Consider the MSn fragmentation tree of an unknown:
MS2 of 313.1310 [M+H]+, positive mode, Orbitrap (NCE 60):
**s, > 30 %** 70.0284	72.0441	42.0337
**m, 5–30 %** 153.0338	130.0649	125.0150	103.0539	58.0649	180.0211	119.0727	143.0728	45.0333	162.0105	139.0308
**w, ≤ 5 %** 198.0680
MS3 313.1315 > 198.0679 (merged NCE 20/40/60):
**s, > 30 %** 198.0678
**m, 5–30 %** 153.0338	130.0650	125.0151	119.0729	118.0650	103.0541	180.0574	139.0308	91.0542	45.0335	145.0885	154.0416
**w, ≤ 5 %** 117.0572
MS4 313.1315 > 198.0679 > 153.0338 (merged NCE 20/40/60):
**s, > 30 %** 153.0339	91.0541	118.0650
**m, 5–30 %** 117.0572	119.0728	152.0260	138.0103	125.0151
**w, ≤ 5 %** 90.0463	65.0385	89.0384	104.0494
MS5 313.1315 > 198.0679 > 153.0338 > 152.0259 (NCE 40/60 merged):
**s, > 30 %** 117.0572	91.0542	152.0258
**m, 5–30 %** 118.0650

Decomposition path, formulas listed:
C15H22ClN2O3+ -(C5H9NO2)-> C10H13ClNO+ -(C2H5O)-> C8H8ClN+ -(H)-> C8H7ClN+
Question: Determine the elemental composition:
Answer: C15H21ClN2O3
Question: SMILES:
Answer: COCC(C)NC(=O)N1CCOC(c2ccc(Cl)cc2)C1
